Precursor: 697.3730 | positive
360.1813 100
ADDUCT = [2M+Na]+
FORMULA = C16H24FN5O2
PRECURSOR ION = C32H48F2N10NaO4+
RDBE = 7
INSTRUMENT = Bruker timsTOF Pro 2
COLLISION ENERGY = 40 eV
CCS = 260.2
